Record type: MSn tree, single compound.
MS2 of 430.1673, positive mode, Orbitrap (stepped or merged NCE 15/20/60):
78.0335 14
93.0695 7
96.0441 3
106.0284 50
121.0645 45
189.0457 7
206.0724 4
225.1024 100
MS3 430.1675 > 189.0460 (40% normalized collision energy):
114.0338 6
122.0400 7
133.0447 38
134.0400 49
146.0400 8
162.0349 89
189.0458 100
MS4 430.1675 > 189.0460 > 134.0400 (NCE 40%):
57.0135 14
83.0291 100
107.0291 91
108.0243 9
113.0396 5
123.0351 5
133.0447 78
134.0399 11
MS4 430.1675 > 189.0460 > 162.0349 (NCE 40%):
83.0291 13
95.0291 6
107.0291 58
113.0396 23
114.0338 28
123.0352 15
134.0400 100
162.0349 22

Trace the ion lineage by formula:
C24H21FN5O2+ -(C14H15N3O)-> C10H6FN2O+ -(C2HNO)-> C8H5FN+
C24H21FN5O2+ -(C14H15N3O)-> C10H6FN2O+ -(CHN)-> C9H5FNO+
Question: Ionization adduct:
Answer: [M+H]+
Question: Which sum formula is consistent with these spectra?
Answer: C24H20FN5O2
Question: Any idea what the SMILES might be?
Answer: CC(NC(=O)c1cn[nH]c1-c1ccccc1F)c1ccc(NC(=O)c2ccncc2)cc1
